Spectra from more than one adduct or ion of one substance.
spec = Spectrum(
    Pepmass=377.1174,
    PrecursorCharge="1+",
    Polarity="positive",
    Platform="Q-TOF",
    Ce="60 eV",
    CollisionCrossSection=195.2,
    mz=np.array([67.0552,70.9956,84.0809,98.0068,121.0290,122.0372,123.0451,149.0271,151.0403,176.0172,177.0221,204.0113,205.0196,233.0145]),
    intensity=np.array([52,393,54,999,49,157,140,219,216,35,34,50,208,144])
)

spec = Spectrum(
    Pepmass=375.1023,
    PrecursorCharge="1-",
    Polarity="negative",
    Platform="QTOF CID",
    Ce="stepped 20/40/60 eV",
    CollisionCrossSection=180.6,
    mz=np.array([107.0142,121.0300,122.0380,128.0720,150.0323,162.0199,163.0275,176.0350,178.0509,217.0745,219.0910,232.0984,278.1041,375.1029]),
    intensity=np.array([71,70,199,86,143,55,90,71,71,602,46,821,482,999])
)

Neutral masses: 376.1101 from 377.1174 as [M+H]+; 376.1096 from 375.1023 as [M-H]-.
Which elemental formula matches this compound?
C18H20N2O5S
Major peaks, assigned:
from the [M-H]- precursor, 278.1041 C14H16NO5-, 232.0984 C13H14NO3-, 163.0275 C8H5NO3-, 150.0323 C8H6O3-, 122.0380 C7H6O2-
Structure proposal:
COc1cc(C(=O)N2CCC(C(=O)O)CC2)ccc1OCc1cscn1
